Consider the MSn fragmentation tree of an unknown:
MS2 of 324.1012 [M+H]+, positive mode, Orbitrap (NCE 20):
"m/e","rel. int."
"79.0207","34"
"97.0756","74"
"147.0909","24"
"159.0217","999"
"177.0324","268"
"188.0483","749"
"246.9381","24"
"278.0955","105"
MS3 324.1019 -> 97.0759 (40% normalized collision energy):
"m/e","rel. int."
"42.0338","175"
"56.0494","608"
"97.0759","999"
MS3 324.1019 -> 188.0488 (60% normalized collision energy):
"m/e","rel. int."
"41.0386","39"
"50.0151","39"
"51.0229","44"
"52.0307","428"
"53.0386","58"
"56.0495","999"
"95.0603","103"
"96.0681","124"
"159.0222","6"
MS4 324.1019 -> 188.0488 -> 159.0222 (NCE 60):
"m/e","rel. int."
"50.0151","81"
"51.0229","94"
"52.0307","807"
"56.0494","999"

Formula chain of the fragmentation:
C14H18N3O4S+ -(C9H9NO4S)-> C5H9N2+
C14H18N3O4S+ -(C8H8O2)-> C6H10N3O2S+ -(CH3N)-> C5H7N2O2S+
Molecular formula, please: C14H17N3O4S
Report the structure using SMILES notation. Cc1c(S(=O)(=O)NCC(C(=O)O)c2ccccc2)cnn1C
